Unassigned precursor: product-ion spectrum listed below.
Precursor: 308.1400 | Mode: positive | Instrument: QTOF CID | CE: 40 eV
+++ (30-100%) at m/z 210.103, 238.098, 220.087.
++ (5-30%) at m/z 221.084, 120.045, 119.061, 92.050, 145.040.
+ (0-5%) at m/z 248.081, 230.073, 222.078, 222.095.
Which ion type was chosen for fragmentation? [M+H]+. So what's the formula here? C18H17N3O2. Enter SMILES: CC(C)C(=O)Nc1ccccc1-c1nc2ccccc2[nH]c1=O.
